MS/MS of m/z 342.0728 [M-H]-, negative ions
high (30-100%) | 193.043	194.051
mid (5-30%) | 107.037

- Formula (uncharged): C17H17N3OS2
- Which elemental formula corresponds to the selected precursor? C17H16N3OS2-
- functional_groups: aniline nitrogen; benzene ring; thiazole
- Enter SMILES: CCNC(=S)Nc1ccc(OCc2nc3ccccc3s2)cc1
- Compound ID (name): N-[4-(1,3-benzothiazol-2-ylmethoxy)phenyl]-N'-ethylthiourea
- Instrument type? Orbitrap ID-X
- Collision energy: 15% (normalized)
